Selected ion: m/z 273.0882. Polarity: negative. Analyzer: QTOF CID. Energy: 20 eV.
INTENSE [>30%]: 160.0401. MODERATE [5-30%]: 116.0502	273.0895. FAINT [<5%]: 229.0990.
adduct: [M-H]-
formula: C14H14N2O4
fragments: 116.0502 C8H6N-
rdbe: 9
smiles: O=C(O)C1COCCN1C(=O)c1ccc2[nH]ccc2c1
